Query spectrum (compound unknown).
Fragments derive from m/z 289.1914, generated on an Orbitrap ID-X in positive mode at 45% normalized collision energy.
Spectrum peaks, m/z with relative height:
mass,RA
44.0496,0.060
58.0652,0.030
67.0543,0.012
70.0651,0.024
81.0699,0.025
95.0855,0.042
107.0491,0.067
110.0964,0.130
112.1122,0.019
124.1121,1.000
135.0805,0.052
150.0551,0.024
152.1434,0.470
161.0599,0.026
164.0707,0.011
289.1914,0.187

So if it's [M+H]+, the molecule itself is 289.1914 - 1.0073 = 288.1841 Da.
Mass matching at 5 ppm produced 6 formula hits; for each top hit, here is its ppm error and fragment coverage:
C10H24N8S -1.2 ppm, 91%
C17H24N2O2 +1.2 ppm, 100%
C12H25ClN6 +4.2 ppm, 91%
Result: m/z 107.0491 explained (C7H7O+, C17H24N2O2); not explained (C10H24N8S).
Result: C17H24N2O2 explains the most MS/MS signal at +1.2 ppm, RDBE 7.
Observed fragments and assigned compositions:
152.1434 C10H18N+, loss of C7H7NO2
124.1121 C8H14N+, loss of C9H11NO2
110.0964 C7H12N+, loss of C10H13NO2
107.0491 C7H7O+, loss of C10H18N2O
44.0496 C2H6N+, loss of C15H19NO2
Fragment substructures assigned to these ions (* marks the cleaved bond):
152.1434 *CCCN1CC2CCCC2C1
124.1121 *CN1CC2CCCC2C1
110.0964 *N1CC2CCCC2C1
107.0491 *COc1ccc(*)cc1
Result: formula C17H24N2O2, SMILES C(CCN1CC2CCCC2C1)Oc1ccc(C(N)=O)cc1
